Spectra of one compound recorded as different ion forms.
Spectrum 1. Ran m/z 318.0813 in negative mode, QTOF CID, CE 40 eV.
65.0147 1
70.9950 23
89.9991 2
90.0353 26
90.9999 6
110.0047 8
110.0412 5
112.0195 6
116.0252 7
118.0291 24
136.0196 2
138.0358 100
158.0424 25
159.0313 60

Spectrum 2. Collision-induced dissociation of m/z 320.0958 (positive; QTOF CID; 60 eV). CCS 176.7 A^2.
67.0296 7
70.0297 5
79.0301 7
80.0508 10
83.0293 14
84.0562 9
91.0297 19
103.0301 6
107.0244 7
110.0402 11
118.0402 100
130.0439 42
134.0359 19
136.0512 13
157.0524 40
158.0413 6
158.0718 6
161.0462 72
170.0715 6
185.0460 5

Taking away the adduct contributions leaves 319.0886 from 318.0813 as [M-H]-, 319.0885 from 320.0958 as [M+H]+.
Q: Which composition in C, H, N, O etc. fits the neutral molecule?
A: C14H11F2N5O2
Q: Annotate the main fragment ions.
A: from the [M+H]+ precursor, 161.0462 C7H5N4O+, 158.0413 C7H6F2NO+, 118.0402 C6H4N3+, 110.0402 C6H5FN+
Q: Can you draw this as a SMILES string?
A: O=C(Nc1ccn2nccc2n1)c1oc(C2CC2)nc1C(F)F
Q: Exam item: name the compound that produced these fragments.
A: 2-cyclopropyl-4-(difluoromethyl)-N-{pyrazolo[1,5-a]pyrimidin-5-yl}-1,3-oxazole-5-carboxamide
